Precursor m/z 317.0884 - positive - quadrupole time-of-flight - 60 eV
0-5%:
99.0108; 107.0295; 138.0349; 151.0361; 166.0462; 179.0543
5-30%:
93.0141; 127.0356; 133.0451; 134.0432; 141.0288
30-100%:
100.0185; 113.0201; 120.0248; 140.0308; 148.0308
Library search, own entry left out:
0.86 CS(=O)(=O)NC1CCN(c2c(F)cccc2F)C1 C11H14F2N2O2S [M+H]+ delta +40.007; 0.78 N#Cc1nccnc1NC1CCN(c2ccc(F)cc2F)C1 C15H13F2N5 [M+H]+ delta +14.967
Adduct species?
[M+H]+
Chemical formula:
C12H14F2N4O2S
Structure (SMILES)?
CN(C)S(=O)(=O)CCc1cn(-c2c(F)cccc2F)nn1
